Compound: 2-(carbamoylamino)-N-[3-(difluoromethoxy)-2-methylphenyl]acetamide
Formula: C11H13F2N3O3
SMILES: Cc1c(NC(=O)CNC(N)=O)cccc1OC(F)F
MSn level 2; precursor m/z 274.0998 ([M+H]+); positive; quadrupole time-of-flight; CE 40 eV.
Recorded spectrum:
HIGH [over 30%]: m/z 174.0730
MID [5 to 30%]: m/z 109.0454	124.0769	161.0708
LOW [up to 5%]: m/z 91.0562	106.0648	108.0478	117.0588	146.0601	147.0639	164.0755	173.0693
